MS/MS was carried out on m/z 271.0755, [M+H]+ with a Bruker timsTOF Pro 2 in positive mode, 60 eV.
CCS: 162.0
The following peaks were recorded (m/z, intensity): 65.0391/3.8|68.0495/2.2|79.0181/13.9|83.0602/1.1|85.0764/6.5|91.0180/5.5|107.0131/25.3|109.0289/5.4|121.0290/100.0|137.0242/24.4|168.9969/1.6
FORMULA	C11H14N2O4S
SMILES	c1cc(S(=O)(=O)N2CCC(N)C2)cc2c1OCO2
